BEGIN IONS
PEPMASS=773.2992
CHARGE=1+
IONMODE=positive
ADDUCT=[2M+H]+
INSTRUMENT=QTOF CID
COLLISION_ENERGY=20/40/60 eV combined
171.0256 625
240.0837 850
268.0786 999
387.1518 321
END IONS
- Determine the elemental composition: C21H20F2N2O3
- Molecular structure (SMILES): O=C(C1CCCN1C(=O)c1ccccc1OC(F)F)N1CCc2ccccc21
